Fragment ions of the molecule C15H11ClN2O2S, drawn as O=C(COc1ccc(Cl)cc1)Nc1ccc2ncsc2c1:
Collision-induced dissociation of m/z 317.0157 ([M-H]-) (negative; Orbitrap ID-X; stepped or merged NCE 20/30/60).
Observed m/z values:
data <- data.frame(mass_to_charge = c(44.998, 90.034, 126.011, 126.995, 149.017, 150.001, 189.996, 259.009, 317.015),
  rel_int = c(3, 6, 3, 100, 3, 21, 3, 46, 44),
  assignment = c(NA, NA, NA, "C6H4ClO-", NA, NA, "C9H4NO2S-", NA, "C15H10ClN2O2S-"))
